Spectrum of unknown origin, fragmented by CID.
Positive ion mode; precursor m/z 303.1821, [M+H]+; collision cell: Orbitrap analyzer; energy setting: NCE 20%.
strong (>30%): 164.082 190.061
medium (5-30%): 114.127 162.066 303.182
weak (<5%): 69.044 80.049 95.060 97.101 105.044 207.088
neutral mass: 302.1743
precursor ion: C16H23N4O2+
fragments: 190.061 C9H8N3O2+, 164.082 C8H10N3O+, 114.127 C7H16N+
formula: C16H22N4O2
rdbe: 8
groups: amide
smiles: c1(C(=O)NC2CCCCCC2)cccn1Cc1noc(C)n1
